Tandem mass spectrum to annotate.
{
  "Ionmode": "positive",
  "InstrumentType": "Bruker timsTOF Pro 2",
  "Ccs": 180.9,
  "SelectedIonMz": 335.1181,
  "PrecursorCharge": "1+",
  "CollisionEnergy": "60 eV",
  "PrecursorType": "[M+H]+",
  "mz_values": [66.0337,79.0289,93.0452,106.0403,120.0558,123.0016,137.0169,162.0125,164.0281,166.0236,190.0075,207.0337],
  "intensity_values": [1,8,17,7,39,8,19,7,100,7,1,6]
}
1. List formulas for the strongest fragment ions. 207.0337 C8H7N4OS+, 164.0281 C7H6N3S+, 162.0125 C7H4N3S+, 137.0169 C6H5N2S+, 79.0289 C4H3N2+
2. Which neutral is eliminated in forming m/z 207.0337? C7H12O2
3. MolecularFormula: C15H18N4O3S
4. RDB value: 9
5. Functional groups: amide, methoxy, thiazole, pyrimidine
6. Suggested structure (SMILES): COCC1(NC(=O)c2cnc(-c3ncccn3)s2)CCOCC1
7. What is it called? N-[4-(methoxymethyl)oxan-4-yl]-2-(pyrimidin-2-yl)-1,3-thiazole-5-carboxamide
